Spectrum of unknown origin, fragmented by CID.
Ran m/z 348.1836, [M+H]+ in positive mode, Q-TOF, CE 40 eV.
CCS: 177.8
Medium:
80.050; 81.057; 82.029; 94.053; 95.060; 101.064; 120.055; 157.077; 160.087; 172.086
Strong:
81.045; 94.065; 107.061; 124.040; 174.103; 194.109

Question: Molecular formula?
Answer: C17H22FN5O2
Question: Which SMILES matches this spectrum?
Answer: N(C)(CC1CC(F)CN1Cc1ncccn1)C(=O)c1c(C)noc1C
